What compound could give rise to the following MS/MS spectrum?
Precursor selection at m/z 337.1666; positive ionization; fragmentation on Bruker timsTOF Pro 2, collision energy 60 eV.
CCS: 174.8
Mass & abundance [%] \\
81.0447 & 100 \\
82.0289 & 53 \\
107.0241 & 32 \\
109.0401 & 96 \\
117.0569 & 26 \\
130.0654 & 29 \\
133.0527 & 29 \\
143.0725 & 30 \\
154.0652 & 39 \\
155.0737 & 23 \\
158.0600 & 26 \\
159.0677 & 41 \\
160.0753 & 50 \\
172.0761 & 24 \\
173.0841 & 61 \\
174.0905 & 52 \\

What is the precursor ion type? [M+H]+. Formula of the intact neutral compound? C19H20N4O2. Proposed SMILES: COc1ccc2[nH]cc(C3CCN(C(=O)c4ccnnc4)CC3)c2c1.
